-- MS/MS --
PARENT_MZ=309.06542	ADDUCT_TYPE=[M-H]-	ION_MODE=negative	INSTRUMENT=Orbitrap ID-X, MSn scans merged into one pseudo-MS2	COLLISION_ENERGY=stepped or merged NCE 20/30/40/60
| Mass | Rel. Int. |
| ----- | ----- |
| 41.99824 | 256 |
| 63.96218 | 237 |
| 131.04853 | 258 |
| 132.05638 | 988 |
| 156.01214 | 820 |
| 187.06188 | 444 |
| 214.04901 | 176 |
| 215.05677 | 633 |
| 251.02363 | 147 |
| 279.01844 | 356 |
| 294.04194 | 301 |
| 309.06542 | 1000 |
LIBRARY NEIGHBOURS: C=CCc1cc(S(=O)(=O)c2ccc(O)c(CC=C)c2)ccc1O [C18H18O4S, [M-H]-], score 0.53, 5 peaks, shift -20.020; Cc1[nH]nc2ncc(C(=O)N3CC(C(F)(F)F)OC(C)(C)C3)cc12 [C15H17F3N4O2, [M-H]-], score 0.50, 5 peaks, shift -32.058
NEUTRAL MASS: 310.0736
CANDIDATE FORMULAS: C8H18F3N2O3PS (-0.3 ppm), C6H17Cl2FN6O3 (+1.2 ppm), C12H14N4O4S (-2.8 ppm); 35 CHNOPSFCl formulas within 5 ppm
FORMULA: C12H14N4O4S
CLASS: Benzene and substituted derivatives / Benzenesulfonamides
SMILES: COc1ncnc(NS(=O)(=O)c2ccc(N)cc2)c1OC
NAME: Sulfadoxine
